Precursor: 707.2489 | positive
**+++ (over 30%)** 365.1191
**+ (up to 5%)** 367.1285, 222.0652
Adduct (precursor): [2M+Na]+
Top-ranked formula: C18H16F2N4O
Formula, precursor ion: C36H32F4N8NaO2+
MS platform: Bruker timsTOF Pro 2
Collision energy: 40 eV
CCS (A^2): 253.8
